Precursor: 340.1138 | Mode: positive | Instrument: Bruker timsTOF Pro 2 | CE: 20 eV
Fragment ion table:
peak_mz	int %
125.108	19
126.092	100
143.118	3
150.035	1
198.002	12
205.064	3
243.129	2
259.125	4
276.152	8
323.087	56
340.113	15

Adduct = [M+H]+
Formula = C15H18FN3O3S
Smiles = NC(=O)CC1CCCN(S(=O)(=O)c2c[nH]c3cccc(F)c23)C1
